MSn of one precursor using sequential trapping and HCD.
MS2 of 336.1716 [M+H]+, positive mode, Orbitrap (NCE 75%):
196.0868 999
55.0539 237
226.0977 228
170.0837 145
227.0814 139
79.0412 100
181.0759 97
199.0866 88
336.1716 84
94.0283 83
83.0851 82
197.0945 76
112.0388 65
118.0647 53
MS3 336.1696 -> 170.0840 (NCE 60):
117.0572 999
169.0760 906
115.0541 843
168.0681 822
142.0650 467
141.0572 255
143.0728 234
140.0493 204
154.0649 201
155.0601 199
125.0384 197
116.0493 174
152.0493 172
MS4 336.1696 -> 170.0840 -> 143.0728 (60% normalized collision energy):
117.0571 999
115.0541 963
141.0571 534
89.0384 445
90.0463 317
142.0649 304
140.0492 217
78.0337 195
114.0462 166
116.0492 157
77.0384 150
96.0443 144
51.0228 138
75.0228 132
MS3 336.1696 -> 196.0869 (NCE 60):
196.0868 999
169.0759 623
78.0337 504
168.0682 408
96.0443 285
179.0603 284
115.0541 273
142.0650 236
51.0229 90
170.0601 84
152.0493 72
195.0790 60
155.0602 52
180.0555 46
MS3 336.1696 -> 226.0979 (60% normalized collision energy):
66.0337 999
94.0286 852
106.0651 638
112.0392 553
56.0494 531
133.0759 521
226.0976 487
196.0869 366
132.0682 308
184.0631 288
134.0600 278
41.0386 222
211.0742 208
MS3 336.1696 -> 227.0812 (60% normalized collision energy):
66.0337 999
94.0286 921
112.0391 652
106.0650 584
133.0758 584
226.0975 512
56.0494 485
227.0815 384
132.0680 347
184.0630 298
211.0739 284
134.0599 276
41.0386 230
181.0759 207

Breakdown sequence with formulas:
C20H22N3O2+ -(C8H12O2)-> C12H10N3+
C20H22N3O2+ -(C7H10O)-> C13H12N3O+
formula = C20H21N3O2
smiles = Cc1c(NC(=O)C2CCCCC2)cccc1-c1nc2ncccc2o1
